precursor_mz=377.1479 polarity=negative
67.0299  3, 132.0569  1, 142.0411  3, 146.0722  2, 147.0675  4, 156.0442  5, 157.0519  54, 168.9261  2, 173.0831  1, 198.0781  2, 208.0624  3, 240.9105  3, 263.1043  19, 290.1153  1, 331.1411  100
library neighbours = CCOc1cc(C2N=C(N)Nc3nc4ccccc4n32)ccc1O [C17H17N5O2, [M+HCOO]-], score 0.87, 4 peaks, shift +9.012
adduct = [M+HCOO]-
neutral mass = 332.1498
formula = C17H16N8
class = Organoheterocyclic compounds > Benzimidazoles
groups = aniline nitrogen, benzene ring, imidazole, pyrazole, pyrimidine
smiles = c1cc(Nc2cc(C3CC3)[nH]n2)nc(Nc2ccc3nc[nH]c3c2)n1
instrument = Orbitrap ID-X, MSn scans merged into one pseudo-MS2
collision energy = merged NCE 15/20/40/60
